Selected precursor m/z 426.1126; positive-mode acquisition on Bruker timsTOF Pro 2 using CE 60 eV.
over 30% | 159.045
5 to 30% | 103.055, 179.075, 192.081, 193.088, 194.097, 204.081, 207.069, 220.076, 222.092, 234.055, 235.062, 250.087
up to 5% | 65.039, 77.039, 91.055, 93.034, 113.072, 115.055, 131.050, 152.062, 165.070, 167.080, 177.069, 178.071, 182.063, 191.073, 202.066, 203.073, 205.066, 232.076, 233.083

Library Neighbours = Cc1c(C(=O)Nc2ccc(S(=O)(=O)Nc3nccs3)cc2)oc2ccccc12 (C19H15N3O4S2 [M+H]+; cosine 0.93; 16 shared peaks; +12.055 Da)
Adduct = [M+H]+
Candidate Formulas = C21H19N3O5S (+1.8 ppm), C18H17F6NO4 (-2.0 ppm), C12H23Cl2F2N5O5 (+2.1 ppm); 229 CHNOPSFCl formulas within 10 ppm
Formula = C21H19N3O5S
Groups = amide, sulfonamide, benzene ring, furan
Smiles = Cc1noc(NS(=O)(=O)c2ccc(NC(=O)c3oc4ccccc4c3C)cc2)c1C
